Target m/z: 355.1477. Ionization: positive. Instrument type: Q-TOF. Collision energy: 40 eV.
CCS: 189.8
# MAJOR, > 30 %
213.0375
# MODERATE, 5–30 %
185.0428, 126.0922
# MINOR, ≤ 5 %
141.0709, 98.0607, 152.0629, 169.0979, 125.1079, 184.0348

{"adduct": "[M+H]+", "formula": "C20H22N2O2S", "groups": "amide, lactam, benzene ring, thiophene", "smiles": "O=C(NCCCN1CCCC1=O)c1cc2c(s1)-c1ccccc1CC2"}
